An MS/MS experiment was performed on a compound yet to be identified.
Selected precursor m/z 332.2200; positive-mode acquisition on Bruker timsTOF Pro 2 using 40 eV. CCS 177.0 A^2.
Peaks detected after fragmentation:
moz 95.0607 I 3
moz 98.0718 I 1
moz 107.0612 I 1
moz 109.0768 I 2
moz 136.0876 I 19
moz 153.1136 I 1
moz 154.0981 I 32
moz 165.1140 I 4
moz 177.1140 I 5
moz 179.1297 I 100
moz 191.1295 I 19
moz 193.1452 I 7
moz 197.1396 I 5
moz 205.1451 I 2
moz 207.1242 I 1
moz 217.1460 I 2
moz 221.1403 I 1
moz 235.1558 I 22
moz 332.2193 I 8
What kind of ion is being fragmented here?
[M+H]+
Molecular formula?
C16H25N7O
What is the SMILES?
c1(C)nc(C)n(CC2CN(c3nc(C)cc(N(C)C)n3)CCO2)n1
Name:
2-{2-[(3,5-dimethyl-1H-1,2,4-triazol-1-yl)methyl]morpholin-4-yl}-N,N,6-trimethylpyrimidin-4-amine
